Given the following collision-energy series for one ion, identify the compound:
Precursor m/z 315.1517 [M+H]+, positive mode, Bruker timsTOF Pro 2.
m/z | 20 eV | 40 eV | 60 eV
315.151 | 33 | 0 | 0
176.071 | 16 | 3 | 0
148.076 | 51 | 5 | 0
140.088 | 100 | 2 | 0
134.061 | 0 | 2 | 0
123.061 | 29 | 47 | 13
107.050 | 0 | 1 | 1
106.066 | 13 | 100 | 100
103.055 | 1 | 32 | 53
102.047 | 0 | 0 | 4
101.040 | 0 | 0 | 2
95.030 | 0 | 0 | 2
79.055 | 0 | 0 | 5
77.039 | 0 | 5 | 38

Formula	C18H19FN2O2
Smiles	CC(=O)Nc1ccc(CC(=O)NCCc2cccc(F)c2)cc1
